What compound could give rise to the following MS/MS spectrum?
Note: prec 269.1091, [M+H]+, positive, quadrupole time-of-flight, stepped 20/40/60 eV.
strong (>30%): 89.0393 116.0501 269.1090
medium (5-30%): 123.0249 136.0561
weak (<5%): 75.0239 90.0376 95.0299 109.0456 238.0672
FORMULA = C16H13FN2O
SMILES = c1cccc(F)c1C(=O)N(C)Cc1cccc(C#N)c1
